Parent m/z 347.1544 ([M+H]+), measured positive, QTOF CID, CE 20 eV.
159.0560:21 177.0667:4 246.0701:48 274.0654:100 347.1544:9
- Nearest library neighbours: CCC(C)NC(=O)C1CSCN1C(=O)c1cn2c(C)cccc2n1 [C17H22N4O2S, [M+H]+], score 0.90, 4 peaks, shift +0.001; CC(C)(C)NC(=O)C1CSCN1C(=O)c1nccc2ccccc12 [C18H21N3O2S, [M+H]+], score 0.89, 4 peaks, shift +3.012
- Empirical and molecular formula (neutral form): C17H22N4O2S
- What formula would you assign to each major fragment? 274.0654 C13H12N3O2S+; 246.0701 C12H12N3OS+; 159.0560 C9H7N2O+
- Number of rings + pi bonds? 9
- Structure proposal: CCC(C)NC(=O)C1CSCN1C(=O)c1cn2ccc(C)cc2n1
